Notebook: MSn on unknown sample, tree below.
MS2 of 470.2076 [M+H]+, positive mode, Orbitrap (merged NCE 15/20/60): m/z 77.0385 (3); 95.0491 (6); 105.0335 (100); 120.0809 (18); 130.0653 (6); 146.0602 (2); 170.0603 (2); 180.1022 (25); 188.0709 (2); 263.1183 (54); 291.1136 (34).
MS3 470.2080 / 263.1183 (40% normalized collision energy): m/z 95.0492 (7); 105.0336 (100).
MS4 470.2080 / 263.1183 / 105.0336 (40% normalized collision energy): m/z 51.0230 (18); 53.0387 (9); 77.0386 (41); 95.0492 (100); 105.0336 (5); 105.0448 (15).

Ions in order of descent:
C28H28N3O4+, minus C11H13NO3 gives C17H15N2O+, minus C10H10N2 gives C7H5O+
So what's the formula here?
C28H27N3O4
Give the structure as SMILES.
COC(=O)C(Cc1ccccc1)NC(=O)C(Cc1c[nH]c2ccccc12)NC(=O)c1ccccc1
